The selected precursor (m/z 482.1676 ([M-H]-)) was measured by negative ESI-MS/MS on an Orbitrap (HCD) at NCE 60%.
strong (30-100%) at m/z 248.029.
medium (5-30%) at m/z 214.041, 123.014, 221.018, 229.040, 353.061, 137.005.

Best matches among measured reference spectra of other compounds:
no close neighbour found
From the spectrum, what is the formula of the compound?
C26H30ClN3O2S
Count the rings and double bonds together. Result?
13
SMILES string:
CCc1cc(C(c2ccc(Cl)cc2)N2CCN(CCO)CC2)c(NC(=O)c2ccccc2)s1
